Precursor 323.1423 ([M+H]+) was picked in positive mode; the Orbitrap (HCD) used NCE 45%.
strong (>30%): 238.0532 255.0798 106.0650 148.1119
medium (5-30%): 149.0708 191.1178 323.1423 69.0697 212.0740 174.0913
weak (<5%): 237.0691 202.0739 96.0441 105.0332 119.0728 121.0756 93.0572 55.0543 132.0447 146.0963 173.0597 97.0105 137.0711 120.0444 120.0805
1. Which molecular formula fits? C16H22N2O3S
2. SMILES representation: O=C(NC1CCCC1)c1ccc(N2CCCCS2(=O)=O)cc1
3. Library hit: N-cyclopentyl-4-(1,1-dioxido-1,2-thiazinan-2-yl)benzamide
